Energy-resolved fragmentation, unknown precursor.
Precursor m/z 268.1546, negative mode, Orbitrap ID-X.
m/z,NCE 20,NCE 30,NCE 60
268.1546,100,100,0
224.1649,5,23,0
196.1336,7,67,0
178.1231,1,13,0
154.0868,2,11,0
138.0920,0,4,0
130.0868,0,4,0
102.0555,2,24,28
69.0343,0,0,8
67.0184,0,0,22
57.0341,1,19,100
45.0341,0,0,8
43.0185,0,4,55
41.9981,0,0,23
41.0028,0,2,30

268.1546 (C14H22NO4-) dominates at low energy and 57.0341 (C3H5O-) at high energy.
1. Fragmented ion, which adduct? [M-H]-
2. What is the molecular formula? C14H23NO4
3. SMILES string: CCOC(CC)C(=O)N1CCC2(CC1)CC2C(=O)O
